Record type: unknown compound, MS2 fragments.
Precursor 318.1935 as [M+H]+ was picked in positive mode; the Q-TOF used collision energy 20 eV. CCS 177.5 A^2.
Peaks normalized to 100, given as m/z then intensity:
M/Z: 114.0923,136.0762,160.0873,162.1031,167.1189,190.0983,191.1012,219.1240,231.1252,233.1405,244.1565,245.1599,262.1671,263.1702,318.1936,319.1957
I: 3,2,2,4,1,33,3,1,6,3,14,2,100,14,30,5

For [M+H]+ the neutral molecule weighs 318.1935 - 1.0073 = 317.1862.
Even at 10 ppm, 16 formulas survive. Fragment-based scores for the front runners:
C13H24FN5O3 -0.3 ppm, 86%
C16H23N5O2 +3.3 ppm, 88%
C11H24ClN9 +6.0 ppm, 75%
Result: C16H23N5O2 (+3.3 ppm, RDBE 8). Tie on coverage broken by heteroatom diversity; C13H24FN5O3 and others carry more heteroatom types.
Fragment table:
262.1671 C13H20N5O+, loss of C3H4O
244.1565 C13H18N5+, loss of C3H6O2 (methyl acetate or propionic acid)
233.1405 C12H17N4O+, loss of C4H7NO
231.1252 C12H15N4O+, loss of C4H9NO
190.0983 C10H12N3O+, loss of C6H12N2O
162.1031 C9H12N3+, loss of C7H12N2O2
114.0923 C6H12NO+, loss of C10H12N4O
Substructures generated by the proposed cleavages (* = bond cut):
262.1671 *N1CCN(C(=O)C2CCN(c3cnccn3)CC2)C1
190.0983 *C(=O)C1CCN(c2cnccn2)CC1
162.1031 *C1CCN(c2cnccn2)CC1
114.0923 *CCN(C*)C(=O)CC
These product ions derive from CCC(=O)N1CCN(C(=O)C2CCN(c3cnccn3)CC2)C1, molecular formula C16H23N5O2.
